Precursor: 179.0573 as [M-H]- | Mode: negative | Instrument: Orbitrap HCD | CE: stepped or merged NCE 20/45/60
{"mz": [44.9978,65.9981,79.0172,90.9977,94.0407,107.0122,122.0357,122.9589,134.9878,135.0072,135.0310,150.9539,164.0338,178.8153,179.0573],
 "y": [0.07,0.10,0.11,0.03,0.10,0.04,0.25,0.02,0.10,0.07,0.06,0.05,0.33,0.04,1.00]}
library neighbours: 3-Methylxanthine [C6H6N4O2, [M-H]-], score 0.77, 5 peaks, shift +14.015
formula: C7H8N4O2
fragments: 164.0338 C6H4N4O2-; 135.0310 C5H3N4O-; 135.0072 C5HN3O2-
neutral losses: CH3 (a methyl radical) to 164.0338
class: Imidazopyrimidines / Purines and purine derivatives
np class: Alkaloids; Pseudoalkaloids
smiles: Cn1c(=O)c2[nH]cnc2n(C)c1=O
name: theophylline
reported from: Paullinia cupana, Ilex paraguariensis, Theobroma cacao, among others
